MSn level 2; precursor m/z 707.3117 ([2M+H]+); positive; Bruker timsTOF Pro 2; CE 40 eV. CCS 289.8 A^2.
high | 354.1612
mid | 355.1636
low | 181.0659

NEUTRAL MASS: 353.1528
PRECURSOR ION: C46H39N6O2+
FRAGMENTS: 354.1612 C23H20N3O+
FORMULA: C23H19N3O
RDBE: 16
GROUPS: amide, benzene ring, pyrazole
SMILES: Cc1n[nH]c(-c2ccccc2)c1NC(=O)c1ccc(-c2ccccc2)cc1
